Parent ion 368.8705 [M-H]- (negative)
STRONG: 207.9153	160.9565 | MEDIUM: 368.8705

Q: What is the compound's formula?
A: C12H6Cl4O3S
Q: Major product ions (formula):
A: 207.9153 C6H2Cl2O2S-; 160.9565 C6H3Cl2O-
Q: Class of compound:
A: Phenyl sulfoxides
Q: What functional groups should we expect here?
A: phenol; benzene ring; aryl chloride
Q: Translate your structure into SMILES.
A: [O-][S+](c1cc(Cl)cc(Cl)c1O)c1cc(Cl)cc(Cl)c1O
Q: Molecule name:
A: Bithionoloxide
Q: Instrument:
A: Orbitrap ID-X
Q: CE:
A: NCE 20%
